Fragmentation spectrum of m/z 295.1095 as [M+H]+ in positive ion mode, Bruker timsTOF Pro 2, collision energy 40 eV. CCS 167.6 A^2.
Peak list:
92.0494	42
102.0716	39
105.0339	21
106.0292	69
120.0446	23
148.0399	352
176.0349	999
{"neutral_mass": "294.1016", "formula": "C14H15FN2O4", "precursor_ion": "C14H16FN2O4+", "fragments": "106.0292 C6H4NO+; 102.0716 C5H9FN+; 92.0494 C6H6N+", "diagnostic_ions": "105.0339 = benzoyl", "groups": "amide; lactam; alcohol; benzene ring; pyrrolidine", "smiles": "O=C1COc2ccc(C(=O)N3CC(F)CC3CO)cc2N1"}
